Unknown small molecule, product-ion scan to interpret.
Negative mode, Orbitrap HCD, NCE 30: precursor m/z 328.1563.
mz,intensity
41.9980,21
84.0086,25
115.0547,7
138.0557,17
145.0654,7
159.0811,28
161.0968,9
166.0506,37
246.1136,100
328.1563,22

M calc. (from [M-H]-): 328.1563 + 1.0073 = 329.1636 Da
18 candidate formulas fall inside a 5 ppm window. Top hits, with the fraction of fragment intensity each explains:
C12H23N7O2S +0.6 ppm, 85%
C16H24FNO5 -0.8 ppm, 100%
C19H23NO4 +2.6 ppm, 100%
Coverage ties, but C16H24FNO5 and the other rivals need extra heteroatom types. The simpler C19H23NO4 is right (+2.6 ppm; RDBE 9).
My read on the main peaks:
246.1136 C14H16NO3-, loss of C5H6O
166.0506 C8H8NO3-, loss of C11H14O
161.0968 C11H13O-, loss of C8H9NO3
159.0811 C11H11O-, loss of C8H11NO3
145.0654 C10H9O-, loss of C9H13NO3
138.0557 C7H8NO2-, loss of C12H14O2
115.0547 C9H7-, loss of C10H15NO4
84.0086 C3H2NO2-, loss of C16H20O2
41.9980 CNO-, loss of C18H22O3; cyanate
Which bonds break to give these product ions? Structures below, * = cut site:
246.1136 *C(O)CNC(=O)C1(c2ccccc2)CCOCC1
166.0506 *C(=O)NCC(O)c1ccc(C)o1
161.0968 *C1(c2ccccc2)CCOCC1
159.0811 *C1(c2ccccc2)CCOCC1
This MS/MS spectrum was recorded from Cc1ccc(C(O)CNC(=O)C2(c3ccccc3)CCOCC2)o1, which has the formula C19H23NO4.
